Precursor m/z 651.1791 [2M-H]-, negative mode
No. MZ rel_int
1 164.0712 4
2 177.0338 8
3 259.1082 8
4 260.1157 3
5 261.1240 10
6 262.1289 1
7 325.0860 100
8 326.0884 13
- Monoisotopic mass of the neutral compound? 326.0936
- Predicted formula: C14H18N2O5S
- Determine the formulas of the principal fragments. 177.0338 C5H9N2O3S-; 164.0712 C9H10NO2-
- Can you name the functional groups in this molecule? carboxylic acid, amide, sulfonamide, benzene ring
- Assigned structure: O=C(O)CC(NC(=O)CN1CCCS1(=O)=O)c1ccccc1
- Instrument: Bruker timsTOF Pro 2
- Which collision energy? 20/40/60 eV combined
- CCS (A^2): 248.3
